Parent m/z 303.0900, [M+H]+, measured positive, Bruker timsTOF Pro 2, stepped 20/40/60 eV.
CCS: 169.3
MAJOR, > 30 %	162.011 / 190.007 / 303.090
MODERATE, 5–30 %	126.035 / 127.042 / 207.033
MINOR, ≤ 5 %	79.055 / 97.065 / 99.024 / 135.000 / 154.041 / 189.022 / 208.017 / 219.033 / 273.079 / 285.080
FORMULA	C16H15ClN2O2
SMILES	O=C(c1cc(Cl)cc2cccnc12)N1CC2C(CO)C2C1
